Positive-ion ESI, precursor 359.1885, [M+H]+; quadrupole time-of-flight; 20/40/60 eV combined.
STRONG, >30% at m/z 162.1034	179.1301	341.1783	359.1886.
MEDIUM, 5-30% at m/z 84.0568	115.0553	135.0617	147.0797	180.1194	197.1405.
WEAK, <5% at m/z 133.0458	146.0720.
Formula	C19H23FN4O2
Smiles	Cn1cnnc1C1CC(O)C(CNC(=O)CC=Cc2ccccc2F)C1
